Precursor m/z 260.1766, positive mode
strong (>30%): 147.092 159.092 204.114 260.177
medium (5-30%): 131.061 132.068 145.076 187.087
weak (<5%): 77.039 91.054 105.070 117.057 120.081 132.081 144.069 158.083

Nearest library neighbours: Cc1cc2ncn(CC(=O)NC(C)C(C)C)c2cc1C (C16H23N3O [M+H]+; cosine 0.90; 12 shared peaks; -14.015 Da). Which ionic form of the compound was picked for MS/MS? [M+H]+. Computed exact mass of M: 259.1685. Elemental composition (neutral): C15H21N3O. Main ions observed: 204.114 C11H14N3O+; 187.087 C11H11N2O+; 159.092 C10H11N2+; 147.092 C9H11N2+; 145.076 C9H9N2+; 144.069 C9H8N2+; 132.068 C8H8N2+; 131.061 C8H7N2+. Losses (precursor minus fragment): C4H8 (butene) to 204.114. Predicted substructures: amide, benzene ring, imidazole. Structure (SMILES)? Cc1cc2ncn(CC(=O)NC(C)(C)C)c2cc1C. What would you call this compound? N-tert-butyl-2-(5,6-dimethyl-1H-1,3-benzodiazol-1-yl)acetamide. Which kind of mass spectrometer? Bruker timsTOF Pro 2. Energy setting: 20/40/60 eV combined. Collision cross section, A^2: 168.2.
